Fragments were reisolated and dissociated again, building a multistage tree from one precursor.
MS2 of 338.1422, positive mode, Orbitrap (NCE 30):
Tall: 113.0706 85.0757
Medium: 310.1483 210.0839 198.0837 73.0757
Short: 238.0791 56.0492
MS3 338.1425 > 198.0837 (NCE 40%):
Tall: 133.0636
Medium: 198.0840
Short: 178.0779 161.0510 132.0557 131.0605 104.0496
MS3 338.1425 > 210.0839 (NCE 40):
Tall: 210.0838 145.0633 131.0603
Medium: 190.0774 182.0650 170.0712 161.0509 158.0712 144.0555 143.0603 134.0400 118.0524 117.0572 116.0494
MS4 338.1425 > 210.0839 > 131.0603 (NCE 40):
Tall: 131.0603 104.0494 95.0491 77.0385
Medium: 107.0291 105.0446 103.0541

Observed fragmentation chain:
C15H18F2N5O2+ -(C6H8N2O2)-> C9H10F2N3+
C15H18F2N5O2+ -(C5H8N2O2)-> C10H10F2N3+ -(C2H3F2N)-> C8H7N2+
{"adduct": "[M+H]+", "formula": "C15H17F2N5O2", "smiles": "O=C1CN(CC(=O)Nc2nn(CC(F)F)c3ccccc23)CCN1"}
